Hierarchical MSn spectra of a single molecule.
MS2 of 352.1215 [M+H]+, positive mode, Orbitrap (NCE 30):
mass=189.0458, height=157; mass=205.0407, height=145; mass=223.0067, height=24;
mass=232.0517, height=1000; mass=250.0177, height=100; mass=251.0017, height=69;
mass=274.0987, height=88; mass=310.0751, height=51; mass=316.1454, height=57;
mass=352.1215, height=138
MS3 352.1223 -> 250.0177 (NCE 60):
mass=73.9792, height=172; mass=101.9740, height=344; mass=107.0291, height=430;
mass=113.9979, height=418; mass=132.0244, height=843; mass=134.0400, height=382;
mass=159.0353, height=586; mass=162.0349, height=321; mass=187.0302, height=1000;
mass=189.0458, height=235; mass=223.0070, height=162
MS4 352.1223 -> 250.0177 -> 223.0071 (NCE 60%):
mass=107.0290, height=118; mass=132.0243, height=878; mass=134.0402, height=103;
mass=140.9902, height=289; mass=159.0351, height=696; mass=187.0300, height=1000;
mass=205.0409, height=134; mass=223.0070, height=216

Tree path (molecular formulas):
C17H20ClFN3O2+ -(C6H14O)-> C11H6ClFN3O+ -(CHN)-> C10H5ClFN2O+
Which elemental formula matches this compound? C17H19ClFN3O2. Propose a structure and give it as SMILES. CC(C)N(C(=O)c1cc(F)ccc1Oc1cncnc1Cl)C(C)C.
